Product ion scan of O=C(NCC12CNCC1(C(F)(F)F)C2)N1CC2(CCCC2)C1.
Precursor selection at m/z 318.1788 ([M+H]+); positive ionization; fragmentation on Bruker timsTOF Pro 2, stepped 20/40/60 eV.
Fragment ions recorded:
Tall: 318.180 [C15H23F3N3O+]. Medium: 93.070 [C7H9+],95.086 [C7H11+],112.113 [C7H14N+],155.118 [C8H15N2O+],164.069 [C7H9F3N+],207.075 [C8H10F3N2O+]. Short: 94.066,138.092 [C8H12NO+],144.063,162.053 [C7H7F3N+].
CCS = 171.7
